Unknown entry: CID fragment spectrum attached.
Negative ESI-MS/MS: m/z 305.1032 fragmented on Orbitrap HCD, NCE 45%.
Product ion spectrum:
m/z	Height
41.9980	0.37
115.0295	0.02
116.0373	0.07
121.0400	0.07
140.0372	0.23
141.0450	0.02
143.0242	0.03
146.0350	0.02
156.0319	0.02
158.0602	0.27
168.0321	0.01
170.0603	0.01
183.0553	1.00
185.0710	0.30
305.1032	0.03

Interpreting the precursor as [M-H]- gives M = 305.1032 + 1.0073, i.e. 306.1105 Da.
Tolerance 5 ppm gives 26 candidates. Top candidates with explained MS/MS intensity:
C10H11FN10O +1.1 ppm, 100%
C17H14N4O2 -3.9 ppm, 100%
C8H16FN8O2P -4.3 ppm, 99%
Parsimony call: C17H14N4O2 (-3.9 ppm, RDBE 13) beats C10H11FN10O, which covers the fragments equally but needs more heteroatom kinds.
Assign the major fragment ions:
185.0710 C11H9N2O-, loss of C6H4N2O
183.0553 C11H7N2O-, loss of C6H6N2O
158.0602 C10H8NO-, loss of C7H5N3O
140.0372 C9H4N2-, loss of C8H9N2O2
41.9980 CNO-, loss of C16H13N3O; cyanate
Answer: C17H14N4O2, CC(=O)c1ccc2[nH]cc(C=NNC(=O)c3ccncc3)c2c1
Alternative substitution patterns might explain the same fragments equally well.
